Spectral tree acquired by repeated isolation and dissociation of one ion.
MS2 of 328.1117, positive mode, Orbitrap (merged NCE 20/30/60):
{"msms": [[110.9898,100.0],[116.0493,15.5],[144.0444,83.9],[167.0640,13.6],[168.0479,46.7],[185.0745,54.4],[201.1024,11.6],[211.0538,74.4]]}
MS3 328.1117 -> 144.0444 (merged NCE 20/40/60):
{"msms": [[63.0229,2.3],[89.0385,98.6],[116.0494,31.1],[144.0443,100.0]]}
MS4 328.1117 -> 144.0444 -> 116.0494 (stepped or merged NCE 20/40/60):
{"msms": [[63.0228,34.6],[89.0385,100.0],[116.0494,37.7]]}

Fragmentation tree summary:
C17H18N3O2S+ -(C8H12N2OS)-> C9H6NO+ -(CO)-> C8H6N+
adduct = [M+H]+
formula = C17H17N3O2S
smiles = O=C(NCCCNC(=O)c1cccs1)c1cc2ccccc2[nH]1
